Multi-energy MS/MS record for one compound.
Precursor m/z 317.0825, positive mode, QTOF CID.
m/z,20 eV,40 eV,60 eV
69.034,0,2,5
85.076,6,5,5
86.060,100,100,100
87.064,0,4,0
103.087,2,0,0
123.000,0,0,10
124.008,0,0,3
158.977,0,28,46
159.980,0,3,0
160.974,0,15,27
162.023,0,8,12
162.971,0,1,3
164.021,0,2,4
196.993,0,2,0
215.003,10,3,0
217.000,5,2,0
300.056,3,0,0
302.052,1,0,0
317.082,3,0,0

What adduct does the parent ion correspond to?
[M+H]+
MS2 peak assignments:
162.023 C10H7Cl+, 158.977 C7H5Cl2+, 86.060 C4H8NO+
Formula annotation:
C14H18Cl2N2O2
Inferred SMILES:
C(CCC(=O)NCCCC(N)=O)c1ccc(Cl)c(Cl)c1
